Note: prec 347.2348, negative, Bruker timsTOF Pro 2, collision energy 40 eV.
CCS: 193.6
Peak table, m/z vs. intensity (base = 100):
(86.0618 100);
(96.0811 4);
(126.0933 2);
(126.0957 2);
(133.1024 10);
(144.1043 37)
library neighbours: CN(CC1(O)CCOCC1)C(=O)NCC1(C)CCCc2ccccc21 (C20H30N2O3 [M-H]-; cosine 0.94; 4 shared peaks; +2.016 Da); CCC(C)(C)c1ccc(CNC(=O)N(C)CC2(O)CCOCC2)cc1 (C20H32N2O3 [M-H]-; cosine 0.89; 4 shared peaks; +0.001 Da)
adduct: [M-H]-
candidate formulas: C20H32N2O3 (+2.3 ppm), C25H32O (-9.3 ppm), C16H28N8O (+10.0 ppm); 17 CHNOPSFCl formulas within 10 ppm
formula: C20H32N2O3
fragments: 144.1043 C7H14NO2-; 133.1024 C10H13-; 96.0811 C6H10N-; 86.0618 C4H8NO-
rdbe: 6
smiles: CC(Cc1ccc(C(C)C)cc1)NC(=O)N(C)CC1(O)CCOCC1
